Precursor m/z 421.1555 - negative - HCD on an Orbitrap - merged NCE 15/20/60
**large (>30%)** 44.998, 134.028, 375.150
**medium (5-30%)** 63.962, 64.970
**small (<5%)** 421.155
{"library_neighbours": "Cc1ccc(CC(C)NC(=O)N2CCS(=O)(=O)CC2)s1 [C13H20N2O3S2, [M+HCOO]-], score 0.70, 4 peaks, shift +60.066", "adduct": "[M+HCOO]-", "candidate_formulas": "C26H20N2O (-0.7 ppm), C14H27ClF2N2O5 (-1.0 ppm), C18H24N4O3S (+1.0 ppm); 48 CHNOPSFCl formulas within 5 ppm", "formula": "C18H24N4O3S", "rdbe": "9", "smiles": "Cn1cc(CCCNC(=O)c2cccc(S(=O)(=O)N3CCCC3)c2)cn1"}
